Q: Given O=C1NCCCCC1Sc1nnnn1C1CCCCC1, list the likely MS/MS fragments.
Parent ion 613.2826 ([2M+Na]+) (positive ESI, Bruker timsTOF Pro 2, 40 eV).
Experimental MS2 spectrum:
m=134.0578 h=3; m=166.0302 h=4; m=167.0376 h=6; m=208.0524 h=6; m=290.1296 h=17; m=318.1364 h=100
